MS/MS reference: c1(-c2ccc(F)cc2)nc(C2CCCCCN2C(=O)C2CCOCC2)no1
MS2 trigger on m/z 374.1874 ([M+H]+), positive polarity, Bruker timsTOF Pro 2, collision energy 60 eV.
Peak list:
85.0653 (3); 95.0296 (4); 98.0971 (100); 123.0246 (7).
